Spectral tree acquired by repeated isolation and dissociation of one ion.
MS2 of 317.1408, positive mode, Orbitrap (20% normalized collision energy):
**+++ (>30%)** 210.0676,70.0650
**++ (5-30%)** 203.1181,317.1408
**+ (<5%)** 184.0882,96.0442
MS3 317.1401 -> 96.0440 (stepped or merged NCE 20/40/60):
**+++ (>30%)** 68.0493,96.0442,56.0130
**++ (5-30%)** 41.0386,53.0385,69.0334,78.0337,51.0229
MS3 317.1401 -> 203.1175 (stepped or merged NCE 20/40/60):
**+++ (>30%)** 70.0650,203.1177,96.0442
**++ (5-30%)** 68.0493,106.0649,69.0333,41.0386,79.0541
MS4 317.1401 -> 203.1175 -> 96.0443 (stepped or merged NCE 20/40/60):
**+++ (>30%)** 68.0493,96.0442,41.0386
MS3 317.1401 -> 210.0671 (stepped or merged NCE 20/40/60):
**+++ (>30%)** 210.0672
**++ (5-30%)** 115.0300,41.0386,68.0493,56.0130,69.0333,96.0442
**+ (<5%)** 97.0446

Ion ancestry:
C16H18FN4O2+ -(C11H12FN3O)-> C5H6NO+
C16H18FN4O2+ -(C4H3FN2O)-> C12H15N2O+ -(C7H9N)-> C5H6NO+
C16H18FN4O2+ -(C7H9N)-> C9H9FN3O2+
1. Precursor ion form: [M+H]+
2. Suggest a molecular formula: C16H17FN4O2
3. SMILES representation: Cc1ccc(NC(=O)N2CCC(Oc3ncc(F)cn3)C2)cc1
